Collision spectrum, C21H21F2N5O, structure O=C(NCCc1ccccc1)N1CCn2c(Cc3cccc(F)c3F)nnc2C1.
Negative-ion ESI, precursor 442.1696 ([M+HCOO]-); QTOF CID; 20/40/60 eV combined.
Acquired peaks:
<mz>249.096</mz><i>1.00</i> (C12H11F2N4-); <mz>396.165</mz><i>0.93</i> (C21H20F2N5O-); <mz>229.090</mz><i>0.76</i> (C12H10FN4-); <mz>187.056</mz><i>0.54</i>; <mz>159.036</mz><i>0.08</i> (C9H4FN2-); <mz>207.061</mz><i>0.08</i>;
<mz>173.039</mz><i>0.06</i>; <mz>174.047</mz><i>0.04</i> (C9H5FN3-); <mz>127.031</mz><i>0.02</i>
